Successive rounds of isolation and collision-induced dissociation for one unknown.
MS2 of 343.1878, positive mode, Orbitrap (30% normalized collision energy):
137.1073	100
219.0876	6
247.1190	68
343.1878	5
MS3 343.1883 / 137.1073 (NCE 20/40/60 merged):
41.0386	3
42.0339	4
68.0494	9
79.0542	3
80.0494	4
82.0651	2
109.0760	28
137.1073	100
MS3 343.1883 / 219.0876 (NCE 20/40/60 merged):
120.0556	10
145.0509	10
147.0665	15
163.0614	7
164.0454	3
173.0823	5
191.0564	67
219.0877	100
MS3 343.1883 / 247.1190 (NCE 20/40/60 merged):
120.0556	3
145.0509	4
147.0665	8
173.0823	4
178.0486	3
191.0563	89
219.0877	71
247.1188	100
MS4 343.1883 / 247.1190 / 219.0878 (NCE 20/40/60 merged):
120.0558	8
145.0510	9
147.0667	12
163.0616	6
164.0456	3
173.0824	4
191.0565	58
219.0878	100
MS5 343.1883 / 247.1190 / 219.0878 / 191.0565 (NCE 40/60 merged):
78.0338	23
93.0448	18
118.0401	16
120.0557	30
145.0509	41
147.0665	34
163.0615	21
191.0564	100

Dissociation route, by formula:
C17H23N6O2+, minus C9H10N4O2 gives C8H13N2+
C17H23N6O2+, minus C7H12N2 gives C10H11N4O2+
C17H23N6O2+, minus C5H8N2 gives C12H15N4O2+, minus C2H4 gives C10H11N4O2+, minus C2H4 gives C8H7N4O2+
1. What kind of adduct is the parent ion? [M+H]+
2. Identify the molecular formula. C17H22N6O2
3. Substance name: 2-{[3-(3,5-dimethyl-1H-pyrazol-1-yl)propyl]amino}-3-ethyl-3H-imidazo[4,5-b]pyridine-6-carboxylic acid
4. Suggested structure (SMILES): CCn1c(NCCCn2nc(C)cc2C)nc2cc(C(=O)O)cnc21
